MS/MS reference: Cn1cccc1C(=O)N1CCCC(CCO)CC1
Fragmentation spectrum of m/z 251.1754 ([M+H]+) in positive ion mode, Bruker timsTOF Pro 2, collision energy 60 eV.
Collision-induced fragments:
65.0385   27
67.0540   115
70.0647   62
77.0387   106
78.0336   79
79.0541   158
80.0496   571
81.0703   98
82.0660   35
84.0810   26
91.0545   40
94.0673   28
96.0817   53
108.0448   1000
108.0815   45
110.0973   39
CCS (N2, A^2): 156.2
